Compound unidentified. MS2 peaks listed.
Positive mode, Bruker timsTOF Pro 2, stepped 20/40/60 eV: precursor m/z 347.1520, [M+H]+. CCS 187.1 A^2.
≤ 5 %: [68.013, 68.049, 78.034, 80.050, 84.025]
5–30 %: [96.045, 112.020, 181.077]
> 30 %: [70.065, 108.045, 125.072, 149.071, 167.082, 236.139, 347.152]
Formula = C17H19FN4O3
Smiles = CC(=O)NCc1cc(OC2CCN(C(=O)c3cc(F)c[nH]3)C2)ccn1
